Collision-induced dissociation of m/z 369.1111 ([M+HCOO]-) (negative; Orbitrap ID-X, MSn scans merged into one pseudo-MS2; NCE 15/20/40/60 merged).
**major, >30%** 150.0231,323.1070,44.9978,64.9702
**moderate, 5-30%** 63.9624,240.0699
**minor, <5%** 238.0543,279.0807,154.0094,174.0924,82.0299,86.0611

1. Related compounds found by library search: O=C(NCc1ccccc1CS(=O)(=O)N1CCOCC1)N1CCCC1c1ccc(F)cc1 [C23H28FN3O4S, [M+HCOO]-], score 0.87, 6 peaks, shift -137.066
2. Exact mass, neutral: 324.1144
3. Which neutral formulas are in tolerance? C13H19F3N2O2S (+3.0 ppm), C14H22ClFO5 (-3.3 ppm), C15H20N2O4S (-4.6 ppm); 32 CHNOPSFCl formulas within 5 ppm
4. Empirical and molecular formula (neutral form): C15H20N2O4S
5. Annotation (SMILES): Cc1ccc(S(=O)(=O)N2CCOCC2)cc1C(=O)NC1CC1
